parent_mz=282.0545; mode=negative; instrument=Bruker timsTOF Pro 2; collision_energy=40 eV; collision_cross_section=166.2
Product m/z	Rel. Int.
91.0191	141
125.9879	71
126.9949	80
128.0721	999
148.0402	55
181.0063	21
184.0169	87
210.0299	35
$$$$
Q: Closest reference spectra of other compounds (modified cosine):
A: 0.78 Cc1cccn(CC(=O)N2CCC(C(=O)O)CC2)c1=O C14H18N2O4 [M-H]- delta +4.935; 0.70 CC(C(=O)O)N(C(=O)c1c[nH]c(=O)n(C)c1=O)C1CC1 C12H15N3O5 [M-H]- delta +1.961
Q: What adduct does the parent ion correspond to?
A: [M-H]-
Q: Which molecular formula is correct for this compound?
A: C13H14ClNO4
Q: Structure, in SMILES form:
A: CN(C(=O)c1ccc(O)c(Cl)c1)C1CC(C(=O)O)C1
